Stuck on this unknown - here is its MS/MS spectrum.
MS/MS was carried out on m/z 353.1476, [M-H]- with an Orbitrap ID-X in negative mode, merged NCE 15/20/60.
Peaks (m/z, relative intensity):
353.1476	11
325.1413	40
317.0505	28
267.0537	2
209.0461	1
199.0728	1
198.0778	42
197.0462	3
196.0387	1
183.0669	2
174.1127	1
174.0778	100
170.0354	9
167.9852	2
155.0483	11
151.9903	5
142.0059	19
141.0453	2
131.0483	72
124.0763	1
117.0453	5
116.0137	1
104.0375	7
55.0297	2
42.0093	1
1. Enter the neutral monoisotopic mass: 354.1553
2. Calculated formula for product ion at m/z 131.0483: C7H5N3-
3. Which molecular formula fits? C16H18N8O2
4. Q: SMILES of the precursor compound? Cn1nnnc1-c1cccc(NC(=O)c2cn(CC3(C)COC3)nn2)c1
